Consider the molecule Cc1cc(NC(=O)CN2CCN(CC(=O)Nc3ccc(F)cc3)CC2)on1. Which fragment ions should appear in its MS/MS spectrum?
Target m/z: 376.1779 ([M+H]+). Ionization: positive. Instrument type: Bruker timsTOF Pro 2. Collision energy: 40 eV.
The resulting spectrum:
{"masses": [82.0297,82.0665,83.0622,97.0768,98.0850,111.0925,124.0566,139.0872,156.1142,176.0514,182.0934,235.1129,237.1348,250.1362], "heights": [22,20,57,141,999,628,64,35,23,114,29,27,56,320], "ion": ["","C5H8N+","C4H7N2+","C5H9N2+","C5H10N2+","C6H11N2+","C7H7FN+","","C7H14N3O+","C10H7FNO+","","","C11H17N4O2+","C13H17FN3O+"]}
